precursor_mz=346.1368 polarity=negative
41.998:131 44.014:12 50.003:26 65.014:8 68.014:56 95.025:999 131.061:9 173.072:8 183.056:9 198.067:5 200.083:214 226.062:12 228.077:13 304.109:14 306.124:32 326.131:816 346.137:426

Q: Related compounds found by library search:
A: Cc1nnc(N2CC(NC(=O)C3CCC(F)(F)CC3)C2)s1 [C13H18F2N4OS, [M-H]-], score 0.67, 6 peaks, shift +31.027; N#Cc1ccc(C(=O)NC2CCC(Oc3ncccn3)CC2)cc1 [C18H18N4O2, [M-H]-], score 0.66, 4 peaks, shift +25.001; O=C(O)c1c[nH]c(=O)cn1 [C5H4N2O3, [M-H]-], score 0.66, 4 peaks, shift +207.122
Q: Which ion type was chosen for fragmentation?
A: [M-H]-
Q: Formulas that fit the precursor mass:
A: C8H26ClN9S2 (-0.1 ppm), C18H19F2N3O2 (-1.3 ppm), C11H25NO11 (+3.8 ppm); 33 CHNOPSFCl formulas within 5 ppm
Q: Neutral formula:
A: C18H19F2N3O2
Q: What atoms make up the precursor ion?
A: C18H18F2N3O2-
Q: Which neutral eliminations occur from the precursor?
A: FH (hydrogen fluoride) to 326.131
Q: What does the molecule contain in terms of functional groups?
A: amide, benzene ring, pyrimidine
Q: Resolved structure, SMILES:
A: O=C(Nc1cccc(Cn2cccnc2=O)c1)C1CCCC(F)(F)C1
Q: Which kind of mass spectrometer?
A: Orbitrap ID-X, MSn scans merged into one pseudo-MS2
Q: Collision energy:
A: stepped or merged NCE 20/30/40/60
